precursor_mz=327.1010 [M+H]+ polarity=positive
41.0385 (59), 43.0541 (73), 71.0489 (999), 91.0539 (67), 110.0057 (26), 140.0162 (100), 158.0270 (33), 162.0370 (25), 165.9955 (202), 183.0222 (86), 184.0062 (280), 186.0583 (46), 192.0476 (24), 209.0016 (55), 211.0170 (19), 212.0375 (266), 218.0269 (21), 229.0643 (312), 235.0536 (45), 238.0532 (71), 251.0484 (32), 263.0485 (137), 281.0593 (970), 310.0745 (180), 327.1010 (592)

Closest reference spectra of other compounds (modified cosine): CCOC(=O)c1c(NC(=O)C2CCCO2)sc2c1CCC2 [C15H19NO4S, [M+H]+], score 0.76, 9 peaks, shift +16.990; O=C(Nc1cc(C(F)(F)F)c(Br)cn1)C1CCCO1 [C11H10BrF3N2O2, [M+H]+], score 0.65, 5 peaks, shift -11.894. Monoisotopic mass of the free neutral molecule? 326.0936. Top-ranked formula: C14H18N2O5S. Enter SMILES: CCOC(=O)c1sc(NC(=O)C2CCCO2)c(C(N)=O)c1C. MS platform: Orbitrap ID-X. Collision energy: merged NCE 20/30/60.
